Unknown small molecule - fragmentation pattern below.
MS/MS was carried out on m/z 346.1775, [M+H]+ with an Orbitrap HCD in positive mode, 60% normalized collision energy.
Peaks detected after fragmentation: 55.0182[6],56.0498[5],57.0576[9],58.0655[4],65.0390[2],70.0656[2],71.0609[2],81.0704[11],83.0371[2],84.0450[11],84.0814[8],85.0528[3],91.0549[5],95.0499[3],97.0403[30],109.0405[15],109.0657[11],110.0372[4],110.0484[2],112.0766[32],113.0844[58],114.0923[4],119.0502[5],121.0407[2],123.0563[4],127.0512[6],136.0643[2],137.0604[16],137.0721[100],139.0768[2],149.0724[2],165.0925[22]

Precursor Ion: C18H24N3O4+
Fragments: 165.0925 C10H13O2+; 137.0721 C7H9N2O+; 137.0604 C8H9O2+; 113.0844 C6H11NO+; 112.0766 C6H10NO+; 109.0657 C7H9O+; 109.0405 C5H5N2O+; 97.0403 C4H5N2O+
Formula: C18H23N3O4
Smiles: CCOc1ccc(OC(C)C(=O)NCCCn2ncccc2=O)cc1
